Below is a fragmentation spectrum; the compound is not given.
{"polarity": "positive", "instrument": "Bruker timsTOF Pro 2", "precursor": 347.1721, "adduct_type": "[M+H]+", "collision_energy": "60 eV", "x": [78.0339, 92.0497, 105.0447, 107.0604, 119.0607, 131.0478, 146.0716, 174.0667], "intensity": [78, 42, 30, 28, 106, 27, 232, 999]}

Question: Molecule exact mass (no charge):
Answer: 346.1641
Question: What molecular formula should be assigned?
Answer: C17H22N4O4
Question: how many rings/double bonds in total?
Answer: 9
Question: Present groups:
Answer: carboxylic acid; amide; methoxy; piperidine; pyrazole; pyrimidine
Question: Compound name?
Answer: 1-{5,7-dimethylpyrazolo[1,5-a]pyrimidine-3-carbonyl}-3-(methoxymethyl)piperidine-3-carboxylic acid
Question: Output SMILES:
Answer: N1(C(=O)c2cnn3c(C)cc(C)nc23)CCCC(COC)(C(=O)O)C1
